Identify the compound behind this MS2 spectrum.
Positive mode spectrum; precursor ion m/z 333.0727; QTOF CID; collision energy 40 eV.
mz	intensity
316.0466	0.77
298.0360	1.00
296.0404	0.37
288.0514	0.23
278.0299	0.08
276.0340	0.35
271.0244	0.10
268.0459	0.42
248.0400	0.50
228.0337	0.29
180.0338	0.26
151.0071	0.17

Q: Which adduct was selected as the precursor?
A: [M+H]+
Q: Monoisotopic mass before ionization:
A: 332.0652
Q: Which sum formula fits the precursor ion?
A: C13H13ClF3N4O+
Q: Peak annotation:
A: 316.0466 C13H10ClF3N3O+, 298.0360 C13H8ClF3N3+, 296.0404 C13H9ClF2N3O+
Q: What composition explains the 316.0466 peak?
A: C13H10ClF3N3O+
Q: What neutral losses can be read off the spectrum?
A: H3N (ammonia) to 316.0466
Q: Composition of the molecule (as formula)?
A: C13H12ClF3N4O
Q: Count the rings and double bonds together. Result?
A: 8
Q: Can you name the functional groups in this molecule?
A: amide; aniline nitrogen; nitrile; pyridine; pyrrolidine; trifluoromethyl; aryl chloride
Q: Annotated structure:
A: Cc1c(Cl)cnc(N2CC(C(N)=O)C(C(F)(F)F)C2)c1C#N
